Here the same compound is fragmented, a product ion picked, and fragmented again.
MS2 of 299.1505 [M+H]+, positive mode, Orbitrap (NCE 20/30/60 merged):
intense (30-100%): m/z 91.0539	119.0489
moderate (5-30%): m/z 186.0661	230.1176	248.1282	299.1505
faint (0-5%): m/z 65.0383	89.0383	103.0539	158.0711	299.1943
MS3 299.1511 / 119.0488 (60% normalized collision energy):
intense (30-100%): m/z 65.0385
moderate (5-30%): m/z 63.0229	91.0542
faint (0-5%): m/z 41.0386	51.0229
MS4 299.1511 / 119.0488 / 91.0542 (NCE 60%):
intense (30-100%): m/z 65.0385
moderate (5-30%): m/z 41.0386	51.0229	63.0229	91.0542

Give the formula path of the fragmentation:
C16H19N4O2+, minus C8H12N4O gives C8H7O+, minus CO gives C7H7+
- Formula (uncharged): C16H18N4O2
- Structural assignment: C1OCC2CN(C(=O)c3cccc(Cn4ccnn4)c3)CC12
